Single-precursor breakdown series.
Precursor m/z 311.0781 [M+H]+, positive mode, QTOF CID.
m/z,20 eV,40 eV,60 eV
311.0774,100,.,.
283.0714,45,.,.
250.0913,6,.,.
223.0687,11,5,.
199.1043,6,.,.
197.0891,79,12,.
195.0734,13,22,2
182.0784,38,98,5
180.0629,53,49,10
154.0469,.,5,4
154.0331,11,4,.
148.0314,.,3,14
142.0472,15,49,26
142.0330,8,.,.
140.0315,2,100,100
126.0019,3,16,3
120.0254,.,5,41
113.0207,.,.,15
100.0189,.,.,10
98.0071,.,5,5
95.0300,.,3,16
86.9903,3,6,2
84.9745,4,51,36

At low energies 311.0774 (C13H13F2N4OS+) dominates the spectrum; 140.0315 (C7H4F2N+) does so at high energies.
Molecular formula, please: C13H12F2N4OS. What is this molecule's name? N-[1-(2,6-difluorophenyl)pyrrolidin-3-yl]-1,2,3-thiadiazole-4-carboxamide. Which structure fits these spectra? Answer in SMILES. O=C(NC1CCN(c2c(F)cccc2F)C1)c1csnn1.
